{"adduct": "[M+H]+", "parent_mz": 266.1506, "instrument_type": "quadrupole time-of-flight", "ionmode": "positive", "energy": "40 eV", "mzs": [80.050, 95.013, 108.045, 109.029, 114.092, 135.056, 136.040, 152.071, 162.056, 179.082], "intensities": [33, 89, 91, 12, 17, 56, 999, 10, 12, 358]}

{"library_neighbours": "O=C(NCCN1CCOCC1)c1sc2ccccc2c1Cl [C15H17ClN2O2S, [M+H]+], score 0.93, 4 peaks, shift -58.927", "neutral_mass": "265.1426", "formula": "C13H19N3O3", "fragments": "179.082 C9H11N2O2+; 136.040 C7H6NO2+; 108.045 C6H6NO+", "smiles": "n1(C)cc(C(=O)NCCN2CCOCC2)ccc1=O"}
